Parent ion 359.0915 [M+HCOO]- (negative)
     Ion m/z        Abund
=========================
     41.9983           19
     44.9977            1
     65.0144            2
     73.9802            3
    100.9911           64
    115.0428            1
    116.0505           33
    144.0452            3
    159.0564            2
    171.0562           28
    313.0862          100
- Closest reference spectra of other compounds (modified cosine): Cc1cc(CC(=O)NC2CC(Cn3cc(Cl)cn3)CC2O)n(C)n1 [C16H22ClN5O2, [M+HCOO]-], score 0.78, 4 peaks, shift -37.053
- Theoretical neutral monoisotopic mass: 314.0934
- Candidate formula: C16H15ClN4O
- Assign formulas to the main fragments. 313.0862 C16H14ClN4O-, 116.0505 C8H6N-, 100.9911 C3H2ClN2-
- Neutral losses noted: CH2O2 (formic acid from the adduct) to 313.0862
- Predicted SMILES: O=C(c1cc2ccccc2[nH]1)N1CC(Cn2cc(Cl)cn2)C1
- Substance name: 2-{3-[(4-chloro-1H-pyrazol-1-yl)methyl]azetidine-1-carbonyl}-1H-indole
- Instrument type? Orbitrap ID-X, MSn scans merged into one pseudo-MS2
- Which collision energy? merged NCE 15/20/40/60
